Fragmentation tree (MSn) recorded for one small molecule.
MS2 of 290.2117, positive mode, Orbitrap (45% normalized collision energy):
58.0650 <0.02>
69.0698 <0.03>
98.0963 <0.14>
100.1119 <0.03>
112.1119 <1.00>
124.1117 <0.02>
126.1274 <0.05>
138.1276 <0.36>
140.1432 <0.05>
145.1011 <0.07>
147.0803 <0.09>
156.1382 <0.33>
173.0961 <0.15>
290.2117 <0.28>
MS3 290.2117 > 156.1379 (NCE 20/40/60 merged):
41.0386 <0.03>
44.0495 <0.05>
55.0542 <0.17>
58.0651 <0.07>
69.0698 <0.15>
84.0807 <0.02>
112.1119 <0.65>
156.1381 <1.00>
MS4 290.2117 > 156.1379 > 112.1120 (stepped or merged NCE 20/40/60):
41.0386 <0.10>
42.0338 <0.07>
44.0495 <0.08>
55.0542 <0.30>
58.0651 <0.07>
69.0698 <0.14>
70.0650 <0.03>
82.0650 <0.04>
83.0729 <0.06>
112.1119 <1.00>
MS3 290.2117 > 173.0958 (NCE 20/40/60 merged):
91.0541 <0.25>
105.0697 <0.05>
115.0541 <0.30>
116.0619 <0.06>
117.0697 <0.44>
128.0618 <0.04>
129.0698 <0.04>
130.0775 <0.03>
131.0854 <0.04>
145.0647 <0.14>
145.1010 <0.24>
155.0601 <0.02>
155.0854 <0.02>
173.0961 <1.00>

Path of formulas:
C18H28NO2+ -(C9H10O)-> C9H18NO+ -(C2H4O)-> C7H14N+
C18H28NO2+ -(C6H15NO)-> C12H13O+
How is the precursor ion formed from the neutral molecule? [M+H]+
Molecular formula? C18H27NO2
Proposed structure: CC1CCCN(CC(O)COc2ccc3c(c2)CCC3)C1
